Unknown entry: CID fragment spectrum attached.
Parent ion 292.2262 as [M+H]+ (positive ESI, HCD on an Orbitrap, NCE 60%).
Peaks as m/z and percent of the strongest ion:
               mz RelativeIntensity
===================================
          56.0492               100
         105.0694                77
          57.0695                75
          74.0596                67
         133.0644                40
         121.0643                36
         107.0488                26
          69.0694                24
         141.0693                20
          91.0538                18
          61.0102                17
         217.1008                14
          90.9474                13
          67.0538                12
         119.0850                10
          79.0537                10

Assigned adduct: [M+H]+. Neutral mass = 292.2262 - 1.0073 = 291.2189 Da.
The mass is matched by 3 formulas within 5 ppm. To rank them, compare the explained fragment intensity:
C18H29NO2 -3.1 ppm, 89%
C11H26FN7O +2.2 ppm, 50%
C13H30ClN5 -0.2 ppm, 36%
Formula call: C18H29NO2 | -3.1 ppm | RDBE 5
Peak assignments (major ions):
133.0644 C9H9O+, loss of C9H21NO
105.0694 C8H9+, loss of C10H21NO2
74.0596 C3H8NO+, loss of C15H22O
57.0695 C4H9+, loss of C14H21NO2; butyl cation
56.0492 C3H6N+, loss of C15H24O2
Substructures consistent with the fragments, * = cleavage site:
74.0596 *CC(O)CN*
57.0695 *C(C)(C)C
Is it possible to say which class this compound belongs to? Benzenoids > Phenol ethers
Structure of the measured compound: penbutolol, C18H29NO2, CC(C)(C)NCC(O)COc1ccccc1C1CCCC1.
Stereoisomers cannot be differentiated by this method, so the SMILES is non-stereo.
